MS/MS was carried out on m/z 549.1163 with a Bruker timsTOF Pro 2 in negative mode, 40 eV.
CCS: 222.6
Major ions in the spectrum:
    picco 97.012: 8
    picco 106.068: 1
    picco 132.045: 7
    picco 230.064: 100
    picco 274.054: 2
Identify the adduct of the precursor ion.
[2M-H]-
Neutral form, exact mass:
275.0616
Chemical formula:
C14H13NO3S
For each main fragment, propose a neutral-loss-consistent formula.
230.064 C13H12NOS-, 132.045 C8H6NO-, 97.012 C5H5S-
Note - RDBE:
9
Moieties:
carboxylic acid; amide; benzene ring; thiophene
What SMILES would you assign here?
Cc1ccc(C(=O)Nc2cccc(CC(=O)O)c2)s1
